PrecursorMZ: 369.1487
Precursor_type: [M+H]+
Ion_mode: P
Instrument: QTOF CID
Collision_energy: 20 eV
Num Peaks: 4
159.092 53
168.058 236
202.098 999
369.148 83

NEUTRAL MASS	368.1404
CANDIDATE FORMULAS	C20H21ClN4O (+2.8 ppm), C20H29ClS2 (+4.1 ppm), C16H25N4O2PS (-5.9 ppm), C14H26Cl2N4O3 (+8.8 ppm); 95 CHNOPSFCl formulas within 10 ppm
FORMULA	C20H21ClN4O
FRAGMENTS	202.098 C11H12N3O+, 168.058 C9H11ClN+, 159.092 C10H11N2+
SMILES	c1ccc2c(CCNC(=O)N3CCc4cc(Cl)ccc4C3)nn(C)c2c1
NAME	6-chloro-N-[2-(1-methyl-1H-indazol-3-yl)ethyl]-1,2,3,4-tetrahydroisoquinoline-2-carboxamide
